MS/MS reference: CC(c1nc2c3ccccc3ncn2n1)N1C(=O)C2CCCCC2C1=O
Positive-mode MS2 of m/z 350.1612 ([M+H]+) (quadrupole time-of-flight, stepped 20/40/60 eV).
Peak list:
117.0456 (4), 129.0456 (5), 144.0563 (7), 154.0871 (2, C8H12NO2+), 197.0835 (100, C11H9N4+), 350.1631 (96, C19H20N5O2+)
CCS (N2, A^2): 183.0
